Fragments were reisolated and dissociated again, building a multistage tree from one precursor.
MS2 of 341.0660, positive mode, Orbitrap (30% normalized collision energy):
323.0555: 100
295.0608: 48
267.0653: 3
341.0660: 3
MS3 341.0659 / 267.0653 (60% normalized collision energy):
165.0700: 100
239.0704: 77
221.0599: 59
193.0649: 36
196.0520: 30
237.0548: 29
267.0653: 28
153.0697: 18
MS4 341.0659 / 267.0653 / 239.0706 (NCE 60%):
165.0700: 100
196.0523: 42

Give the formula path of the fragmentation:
C18H13O7+, minus C2H2O3 gives C16H11O4+, minus CO gives C15H11O3+
{"adduct": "[M+H]+", "formula": "C18H12O7", "class": "Organoheterocyclic compounds > Benzopyrans > 1-benzopyrans", "smiles": "c12cc3c(c(OC)c1c(=O)c1c(O)cccc1o2)C1(O)C=COC1O3", "name": "Austocystin I"}
